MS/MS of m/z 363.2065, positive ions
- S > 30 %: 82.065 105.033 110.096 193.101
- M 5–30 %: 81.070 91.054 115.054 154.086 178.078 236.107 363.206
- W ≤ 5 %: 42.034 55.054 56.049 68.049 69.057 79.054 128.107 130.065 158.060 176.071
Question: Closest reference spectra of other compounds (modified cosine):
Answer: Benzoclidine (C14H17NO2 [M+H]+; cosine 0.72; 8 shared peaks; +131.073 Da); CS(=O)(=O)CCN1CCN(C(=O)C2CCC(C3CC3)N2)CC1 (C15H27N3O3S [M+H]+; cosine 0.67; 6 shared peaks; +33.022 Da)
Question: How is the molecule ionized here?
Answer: [M+H]+
Question: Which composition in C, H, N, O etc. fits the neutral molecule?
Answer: C23H26N2O2
Question: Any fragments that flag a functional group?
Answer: 91.054 = benzyl/tropylium
Question: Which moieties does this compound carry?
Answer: tertiary amine, carbamate, benzene ring, piperidine
Question: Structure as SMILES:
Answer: C1Cc2ccccc2C(c2ccccc2)N1C(=O)OC1CN2CCC1CC2
Question: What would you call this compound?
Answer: Solifenacin
Question: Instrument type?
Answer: Orbitrap ID-X
Question: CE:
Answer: NCE 45%
